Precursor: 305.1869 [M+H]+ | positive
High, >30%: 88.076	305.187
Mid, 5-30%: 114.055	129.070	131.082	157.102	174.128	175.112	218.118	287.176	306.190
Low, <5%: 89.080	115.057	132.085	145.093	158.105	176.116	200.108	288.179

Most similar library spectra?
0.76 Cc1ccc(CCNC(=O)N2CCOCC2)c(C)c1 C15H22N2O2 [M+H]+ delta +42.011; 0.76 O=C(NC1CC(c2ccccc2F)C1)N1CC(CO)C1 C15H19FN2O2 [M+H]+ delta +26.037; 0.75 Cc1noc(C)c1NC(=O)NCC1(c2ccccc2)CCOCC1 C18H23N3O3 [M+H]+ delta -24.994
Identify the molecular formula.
C17H24N2O3
What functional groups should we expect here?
urea; benzene ring; morpholine
Propose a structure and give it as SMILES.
CCC1(CNC(=O)N2CCOCC2)OCCc2ccccc21
Which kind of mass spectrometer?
Bruker timsTOF Pro 2
Which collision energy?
20 eV
Collision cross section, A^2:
169.9
